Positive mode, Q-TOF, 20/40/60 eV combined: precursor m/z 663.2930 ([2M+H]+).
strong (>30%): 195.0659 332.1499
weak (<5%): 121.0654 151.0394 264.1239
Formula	C18H21NO5
Fragments	332.1499 C18H22NO5+, 195.0659 C10H11O4+
Smiles	COc1ccc(C(=O)N2CCCC2c2ccco2)cc1OCCO
